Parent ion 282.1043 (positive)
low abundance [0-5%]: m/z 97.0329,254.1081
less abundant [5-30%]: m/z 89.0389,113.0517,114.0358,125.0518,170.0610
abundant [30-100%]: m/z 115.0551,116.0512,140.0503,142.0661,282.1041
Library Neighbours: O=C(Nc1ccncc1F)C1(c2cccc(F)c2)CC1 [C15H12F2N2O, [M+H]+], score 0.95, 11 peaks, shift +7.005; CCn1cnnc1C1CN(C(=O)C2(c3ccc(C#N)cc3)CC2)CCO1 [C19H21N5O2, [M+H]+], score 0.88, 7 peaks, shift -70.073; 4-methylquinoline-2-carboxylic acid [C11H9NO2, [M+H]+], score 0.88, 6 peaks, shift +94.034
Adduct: [M+H]+
Candidate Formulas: C8H14ClF2N7 (+1.1 ppm), C16H12FN3O (+2.1 ppm), C10H14F3N3O3 (-6.1 ppm), C11H15N5O2S (+8.5 ppm), C12H18ClF2NO2 (-8.5 ppm); 25 CHNOPSFCl formulas within 10 ppm
Formula: C16H12FN3O
Rdbe: 12
Smiles: N#Cc1ccc(C2(C(=O)Nc3ccncc3F)CC2)cc1
Instrument: Bruker timsTOF Pro 2
Collision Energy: 20/40/60 eV combined
Ccs: 169.3
